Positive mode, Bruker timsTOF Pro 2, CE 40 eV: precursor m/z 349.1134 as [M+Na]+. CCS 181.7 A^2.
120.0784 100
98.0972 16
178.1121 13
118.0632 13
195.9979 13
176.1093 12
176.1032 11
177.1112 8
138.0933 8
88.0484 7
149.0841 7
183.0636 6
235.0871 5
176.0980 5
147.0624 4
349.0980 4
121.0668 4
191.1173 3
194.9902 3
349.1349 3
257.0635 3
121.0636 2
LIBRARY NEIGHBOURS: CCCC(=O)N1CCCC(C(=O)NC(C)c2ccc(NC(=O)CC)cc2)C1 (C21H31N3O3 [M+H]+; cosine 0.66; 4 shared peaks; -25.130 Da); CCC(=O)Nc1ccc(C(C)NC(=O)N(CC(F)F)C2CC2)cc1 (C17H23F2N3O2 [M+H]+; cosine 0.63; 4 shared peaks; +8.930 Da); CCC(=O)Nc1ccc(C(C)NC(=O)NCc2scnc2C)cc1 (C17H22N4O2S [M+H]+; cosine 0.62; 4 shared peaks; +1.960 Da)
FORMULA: C14H22N4OS2
SMILES: CC(Sc1nnc(NC2CC2)s1)C(=O)N1CCCCCC1
NAME: 1-(azepan-1-yl)-2-{[5-(cyclopropylamino)-1,3,4-thiadiazol-2-yl]sulfanyl}propan-1-one
